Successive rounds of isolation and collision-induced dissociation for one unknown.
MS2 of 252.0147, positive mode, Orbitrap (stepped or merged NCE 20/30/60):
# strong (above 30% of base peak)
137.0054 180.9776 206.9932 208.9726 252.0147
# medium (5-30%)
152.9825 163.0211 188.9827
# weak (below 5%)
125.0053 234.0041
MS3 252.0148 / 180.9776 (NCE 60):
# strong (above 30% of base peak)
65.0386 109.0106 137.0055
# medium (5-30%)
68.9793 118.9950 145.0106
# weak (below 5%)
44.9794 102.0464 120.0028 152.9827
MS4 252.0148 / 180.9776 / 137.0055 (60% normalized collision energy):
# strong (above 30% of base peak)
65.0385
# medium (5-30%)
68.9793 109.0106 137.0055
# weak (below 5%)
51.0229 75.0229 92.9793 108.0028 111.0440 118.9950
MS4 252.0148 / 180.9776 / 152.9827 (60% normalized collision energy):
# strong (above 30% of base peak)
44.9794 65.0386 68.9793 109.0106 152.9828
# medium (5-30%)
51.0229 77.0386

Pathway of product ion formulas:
C11H10NO2S2+, minus C3H5NO gives C8H5OS2+, minus CS gives C7H5OS+
C11H10NO2S2+, minus C3H5NO gives C8H5OS2+, minus CO gives C7H5S2+
Precursor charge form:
[M+H]+
Neutral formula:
C11H9NO2S2
Chemical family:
Benzothiophenes / 1-benzothiophenes
Elucidated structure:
O=C1NCCSc2c1sc1ccc(O)cc21
Which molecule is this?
kb NB 142-70
